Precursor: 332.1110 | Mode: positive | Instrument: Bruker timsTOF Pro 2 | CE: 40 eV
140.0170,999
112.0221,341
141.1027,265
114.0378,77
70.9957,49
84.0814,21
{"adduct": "[M+H]+", "neutral_mass": "331.1024", "candidate_formulas": "C10H22NO9P (+1.5 ppm), C13H21N3O3S2 (+3.9 ppm), C11H23Cl2N3O4 (-8.6 ppm), C21H14FNO2 (+8.7 ppm), C13H24ClF2NS2 (+9.2 ppm); 64 CHNOPSFCl formulas within 10 ppm", "formula": "C13H21N3O3S2", "fragments": "141.1027 C7H13N2O+, 140.0170 C6H6NOS+, 112.0221 C5H6NS+", "diagnostic_ions": "84.0814 = tetrahydropyridinium (piperidine type)", "smiles": "Cc1nc(C)c(C(=O)N2CCCCC2CNS(C)(=O)=O)s1", "name": "N-{[1-(2,4-dimethyl-1,3-thiazole-5-carbonyl)piperidin-2-yl]methyl}methanesulfonamide"}
